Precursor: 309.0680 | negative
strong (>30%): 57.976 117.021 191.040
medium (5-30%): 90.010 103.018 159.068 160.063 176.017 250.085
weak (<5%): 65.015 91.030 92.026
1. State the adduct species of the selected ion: [M-H]-
2. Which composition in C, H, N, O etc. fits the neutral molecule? C13H10N8S
3. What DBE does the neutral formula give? 13
4. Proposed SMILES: n1ccc(-c2nnc(Sc3ncc(C#N)c(N)n3)n2C)cc1
5. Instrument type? Orbitrap ID-X
6. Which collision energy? 60% (normalized)
